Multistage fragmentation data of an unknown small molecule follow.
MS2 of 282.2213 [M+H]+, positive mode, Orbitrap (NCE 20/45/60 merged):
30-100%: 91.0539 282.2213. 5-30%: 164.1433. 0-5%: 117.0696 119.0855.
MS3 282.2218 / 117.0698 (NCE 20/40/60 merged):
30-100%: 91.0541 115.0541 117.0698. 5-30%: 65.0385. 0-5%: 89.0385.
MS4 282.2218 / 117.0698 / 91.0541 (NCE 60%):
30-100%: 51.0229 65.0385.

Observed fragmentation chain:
C20H28N+, minus C11H19N gives C9H9+, minus C2H2 gives C7H7+
Identify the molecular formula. C20H27N. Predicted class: Benzenoids > Benzene and substituted derivatives > Phenylpropylamines. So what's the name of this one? Alverine. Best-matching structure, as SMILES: CCN(CCCc1ccccc1)CCCc1ccccc1.
